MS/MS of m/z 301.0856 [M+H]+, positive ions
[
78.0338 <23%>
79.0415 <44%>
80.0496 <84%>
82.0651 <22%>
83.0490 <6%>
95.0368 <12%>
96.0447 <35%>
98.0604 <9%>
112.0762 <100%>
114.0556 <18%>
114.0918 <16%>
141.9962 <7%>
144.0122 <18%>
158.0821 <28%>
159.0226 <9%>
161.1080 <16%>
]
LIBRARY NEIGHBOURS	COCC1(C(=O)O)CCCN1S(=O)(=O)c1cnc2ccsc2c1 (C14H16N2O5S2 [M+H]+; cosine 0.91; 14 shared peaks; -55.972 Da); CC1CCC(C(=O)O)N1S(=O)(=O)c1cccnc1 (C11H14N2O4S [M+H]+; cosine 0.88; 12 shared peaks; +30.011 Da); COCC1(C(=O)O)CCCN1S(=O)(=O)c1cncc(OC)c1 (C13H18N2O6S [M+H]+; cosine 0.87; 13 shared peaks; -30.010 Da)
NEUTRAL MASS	300.0780
CANDIDATE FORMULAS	C12H13F5O3 (-0.5 ppm), C12H16N2O5S (+1.1 ppm), C11H18ClFO6 (+2.4 ppm), C9H14F6O4 (-4.3 ppm), C12H23Cl2O2P (-9.8 ppm); 59 CHNOPSFCl formulas within 10 ppm
FORMULA	C12H16N2O5S
PRECURSOR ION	C12H17N2O5S+
SMILES	COCC1(C(=O)O)CCCN1S(=O)(=O)c1cccnc1
INSTRUMENT	Bruker timsTOF Pro 2
COLLISION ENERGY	40 eV
CCS	163.0
